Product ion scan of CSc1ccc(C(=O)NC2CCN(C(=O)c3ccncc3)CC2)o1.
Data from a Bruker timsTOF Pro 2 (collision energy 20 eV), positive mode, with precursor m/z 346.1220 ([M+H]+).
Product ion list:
Peak m/z: 269.1286, 346.1229, 141.0006, 232.1125, 269.1233, 189.1049, 106.0292, 232.0944, 84.0797, 145.0993, 166.0678, 232.1095, 163.0524, 238.0832, 238.0886, 228.1442, 210.0950, 232.1170, 173.1259, 188.1099
INTENSITY: 1.000, 0.894, 0.256, 0.220, 0.139, 0.108, 0.103, 0.099, 0.095, 0.093, 0.092, 0.084, 0.078, 0.073, 0.057, 0.049, 0.048, 0.046, 0.041, 0.040
assignment: -, C17H20N3O3S+, C6H5O2S+, -, -, -, C6H4NO+, -, C5H10N+, -, C9H12NS+, C12H14N3O2+, -, -, -, -, C11H16NOS+, -, -, -
